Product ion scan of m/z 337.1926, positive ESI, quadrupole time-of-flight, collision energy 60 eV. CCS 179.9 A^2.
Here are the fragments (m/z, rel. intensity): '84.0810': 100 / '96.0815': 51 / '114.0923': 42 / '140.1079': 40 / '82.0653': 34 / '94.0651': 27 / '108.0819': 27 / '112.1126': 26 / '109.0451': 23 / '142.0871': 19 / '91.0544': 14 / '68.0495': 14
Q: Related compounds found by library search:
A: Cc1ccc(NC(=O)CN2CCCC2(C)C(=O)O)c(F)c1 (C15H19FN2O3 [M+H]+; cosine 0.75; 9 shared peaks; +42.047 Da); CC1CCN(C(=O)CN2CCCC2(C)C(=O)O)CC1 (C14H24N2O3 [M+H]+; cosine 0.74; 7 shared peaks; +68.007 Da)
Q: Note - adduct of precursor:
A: [M+H]+
Q: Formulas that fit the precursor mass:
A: C18H25FN2O3 (+1.2 ppm), C17H30ClFO3 (-4.2 ppm), C16H22F2N6 (-6.2 ppm), C14H21FN8O (+9.2 ppm); 30 CHNOPSFCl formulas within 10 ppm
Q: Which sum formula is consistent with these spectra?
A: C18H25FN2O3
Q: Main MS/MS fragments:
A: 114.0923 C6H12NO+; 96.0815 C6H10N+; 84.0810 C5H10N+
Q: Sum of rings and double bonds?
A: 7
Q: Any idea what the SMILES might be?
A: O=C(NC1CC1)C(O)C1CCN(CCOc2ccc(F)cc2)CC1
